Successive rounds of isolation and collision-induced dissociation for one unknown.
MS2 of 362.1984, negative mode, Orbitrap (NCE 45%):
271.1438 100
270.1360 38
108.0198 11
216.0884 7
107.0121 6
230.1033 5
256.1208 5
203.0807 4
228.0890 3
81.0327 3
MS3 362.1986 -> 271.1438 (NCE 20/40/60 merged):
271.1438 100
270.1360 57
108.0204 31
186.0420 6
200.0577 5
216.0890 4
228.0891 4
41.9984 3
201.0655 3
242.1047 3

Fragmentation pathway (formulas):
C21H24N5O- -(C7H7)-> C14H17N5O-
Which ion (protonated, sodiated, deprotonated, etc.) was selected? [M-H]-
Which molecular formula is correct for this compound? C21H25N5O
Q: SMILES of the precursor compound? Cn1cc(C(=O)Nc2cnn(Cc3ccccc3)c2)c(C2CCCCC2)n1
